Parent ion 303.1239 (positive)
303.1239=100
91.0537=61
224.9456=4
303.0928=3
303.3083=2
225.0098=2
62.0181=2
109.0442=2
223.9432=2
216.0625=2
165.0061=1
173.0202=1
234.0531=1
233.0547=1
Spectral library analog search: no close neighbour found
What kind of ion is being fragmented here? [M+H]+
Monoisotopic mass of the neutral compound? 302.1168
Molecular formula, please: C18H14N4O
Diagnostic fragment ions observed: 91.0537 = benzyl/tropylium
Elucidated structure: O=c1c2cnn(-c3ccccc3)c2ncn1Cc1ccccc1
Which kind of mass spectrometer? Orbitrap ID-X
Which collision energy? NCE 20
